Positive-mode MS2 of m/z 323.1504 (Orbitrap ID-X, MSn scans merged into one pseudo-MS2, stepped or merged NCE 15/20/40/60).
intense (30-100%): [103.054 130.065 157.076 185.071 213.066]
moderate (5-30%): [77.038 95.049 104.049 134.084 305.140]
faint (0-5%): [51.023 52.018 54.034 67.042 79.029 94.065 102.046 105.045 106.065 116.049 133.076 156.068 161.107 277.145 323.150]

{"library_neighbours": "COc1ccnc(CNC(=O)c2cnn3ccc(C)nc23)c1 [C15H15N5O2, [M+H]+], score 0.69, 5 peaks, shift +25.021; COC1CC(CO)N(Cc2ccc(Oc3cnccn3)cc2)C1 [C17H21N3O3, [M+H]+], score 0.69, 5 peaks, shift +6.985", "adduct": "[M+H]+", "candidate_formulas": "C10H20ClFN8O (-0.4 ppm), C18H18N4O2 (+0.5 ppm), C13H18F4N4O (+4.5 ppm), C16H23N2O3P (-4.7 ppm); 20 CHNOPSFCl formulas within 5 ppm", "formula": "C18H18N4O2", "smiles": "O=C(Cn1cc(-c2ccccc2)ncc1=O)NCCn1cccc1"}
